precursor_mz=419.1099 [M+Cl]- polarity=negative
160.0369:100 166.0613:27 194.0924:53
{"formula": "C17H19F3N4O3", "smiles": "CN1C(=O)NC2(CCN(CC(=O)Nc3ccccc3C(F)(F)F)CC2)C1=O", "instrument": "Orbitrap ID-X", "collision_energy": "NCE 60"}
